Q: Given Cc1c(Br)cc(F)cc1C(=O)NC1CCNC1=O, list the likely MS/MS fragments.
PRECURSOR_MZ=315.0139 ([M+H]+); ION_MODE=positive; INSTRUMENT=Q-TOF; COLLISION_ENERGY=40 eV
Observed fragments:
214.951	100
186.956	92
108.037	15
107.030	4
213.967	3
84.044	2
CCS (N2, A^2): 162.5
